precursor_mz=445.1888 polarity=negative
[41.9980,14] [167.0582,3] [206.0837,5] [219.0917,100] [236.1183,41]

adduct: [M-H]-
neutral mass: 446.1954
formula: C25H26N4O4
diagnostic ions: 41.9980 = cyanate
smiles: COc1cc(NC(=O)NCC(c2cccnc2)c2c[nH]c3ccccc23)cc(OC)c1OC
name: 1-[2-(1H-INDOL-3-YL)-2-(PYRIDIN-3-YL)ETHYL]-3-(3,4,5-TRIMETHOXYPHENYL)UREA
instrument: Orbitrap ID-X
collision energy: NCE 30
